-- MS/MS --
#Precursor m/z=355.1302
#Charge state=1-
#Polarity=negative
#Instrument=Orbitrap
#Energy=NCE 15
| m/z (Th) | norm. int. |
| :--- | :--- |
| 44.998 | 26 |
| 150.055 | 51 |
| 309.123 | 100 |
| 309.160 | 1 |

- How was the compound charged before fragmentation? [M+HCOO]-
- Formulas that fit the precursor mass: C18H18N2O3 (+0.8 ppm), C13H21F3N2OS (-2.2 ppm), C12H24Cl2N4O (-2.3 ppm); 19 CHNOPSFCl formulas within 5 ppm
- MolecularFormula: C18H18N2O3
- Assign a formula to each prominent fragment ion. 309.123 C18H17N2O3-
- Anyone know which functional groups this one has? amide, lactam, benzene ring
- Which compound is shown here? N-(5-oxo-1-phenylpyrrolidin-3-yl)-2-phenoxyacetamide
- Which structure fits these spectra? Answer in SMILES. O=C(COc1ccccc1)NC1CC(=O)N(c2ccccc2)C1
